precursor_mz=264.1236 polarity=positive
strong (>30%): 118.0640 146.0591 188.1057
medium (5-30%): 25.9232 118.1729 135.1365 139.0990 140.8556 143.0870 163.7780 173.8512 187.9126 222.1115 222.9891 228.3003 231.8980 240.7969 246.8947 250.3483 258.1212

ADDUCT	[M+H]+
FORMULA	C14H17NO4
INSTRUMENT	Bruker timsTOF Pro 2
COLLISION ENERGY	40 eV
CCS	236.8
